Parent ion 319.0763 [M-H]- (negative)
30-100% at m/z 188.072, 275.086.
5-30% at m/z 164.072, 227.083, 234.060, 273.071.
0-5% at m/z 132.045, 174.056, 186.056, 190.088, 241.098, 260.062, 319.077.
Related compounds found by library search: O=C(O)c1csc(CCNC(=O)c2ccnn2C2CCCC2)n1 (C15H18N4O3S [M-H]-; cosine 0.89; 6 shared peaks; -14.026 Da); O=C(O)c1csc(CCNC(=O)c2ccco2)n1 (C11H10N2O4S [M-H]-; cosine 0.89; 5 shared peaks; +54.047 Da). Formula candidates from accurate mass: C11H19ClF2O6 (-0.8 ppm), C15H16N2O4S (+1.6 ppm), C10H16F4N2O3S (+5.6 ppm), C15H17ClN4S (-8.3 ppm), C13H15F3N2O2S (+9.2 ppm); 78 CHNOPSFCl formulas within 10 ppm. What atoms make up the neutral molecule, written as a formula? C15H16N2O4S. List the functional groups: carboxylic acid; amide; methoxy; benzene ring; thiazole. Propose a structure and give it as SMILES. COc1cc(C(=O)NCCc2nc(C(=O)O)cs2)ccc1C. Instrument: Bruker timsTOF Pro 2. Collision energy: 20 eV. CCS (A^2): 177.1.
